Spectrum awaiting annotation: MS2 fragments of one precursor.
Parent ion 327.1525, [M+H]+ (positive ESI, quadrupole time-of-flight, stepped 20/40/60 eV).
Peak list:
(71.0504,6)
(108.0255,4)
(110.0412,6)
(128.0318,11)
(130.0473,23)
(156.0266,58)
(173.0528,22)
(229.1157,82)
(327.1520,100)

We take [M+H]+, so the intact neutral weighs 327.1525 - 1.0073 = 326.1452 Da.
Entry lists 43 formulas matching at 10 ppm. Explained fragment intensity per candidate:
C13H21F3N2O4 -0.4 ppm, 100%
C11H18N8O4 +0.4 ppm, 96%
C11H26N4O3S2 +1.8 ppm, 100%
C16H20F2N2O3 +3.1 ppm, 100%
C9H17F3N8O2 +7.9 ppm, 100%
Peak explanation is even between C16H20F2N2O3 and C13H21F3N2O4. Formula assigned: C16H20F2N2O3 (+3.1 ppm, RDBE 7).
Diagnostic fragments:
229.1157 C11H15F2N2O+, loss of C5H6O2
173.0528 C7H7F2N2O+, loss of C9H14O2
156.0266 C7H4F2NO+, loss of C9H17NO2
130.0473 C6H6F2N+, loss of C10H15NO3
128.0318 C6H4F2N+, loss of C10H17NO3
71.0504 C4H7O+, loss of C12H14F2N2O2
Possible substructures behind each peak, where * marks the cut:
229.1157 *Nc1c(F)cc(C(=O)NCC(C)C)cc1F
173.0528 *NC(=O)c1cc(F)c(N*)c(F)c1
130.0473 *Nc1c(F)cc(*)cc1F
128.0318 *Nc1c(F)cc(*)cc1F
Record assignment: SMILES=CC(C)CNC(=O)c1cc(F)c(NC(=O)C2CCCO2)c(F)c1; formula=C16H20F2N2O3
